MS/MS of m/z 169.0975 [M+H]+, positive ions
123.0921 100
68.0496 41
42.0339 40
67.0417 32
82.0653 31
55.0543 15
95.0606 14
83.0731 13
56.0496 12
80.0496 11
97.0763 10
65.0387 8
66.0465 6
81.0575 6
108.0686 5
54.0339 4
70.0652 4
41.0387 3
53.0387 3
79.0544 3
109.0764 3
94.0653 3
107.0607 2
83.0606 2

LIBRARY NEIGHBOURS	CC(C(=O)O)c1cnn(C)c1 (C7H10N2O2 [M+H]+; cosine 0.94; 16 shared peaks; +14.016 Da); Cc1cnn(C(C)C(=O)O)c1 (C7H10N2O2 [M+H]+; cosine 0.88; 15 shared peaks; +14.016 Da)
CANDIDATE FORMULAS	C8H12N2O2 (+2.1 ppm), C5H13FN2O3 (-4.7 ppm)
FORMULA	C8H12N2O2
PRECURSOR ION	C8H13N2O2+
FRAGMENTS	123.0921 C7H11N2+; 95.0606 C5H7N2+; 80.0496 C5H6N+
GROUPS	carboxylic acid, pyrazole
SMILES	c1(C)[nH]nc(C)c1C(C)C(=O)O
NAME	2-(3,5-dimethyl-1H-pyrazol-4-yl)propanoic acid
INSTRUMENT	Orbitrap ID-X
COLLISION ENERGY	NCE 60
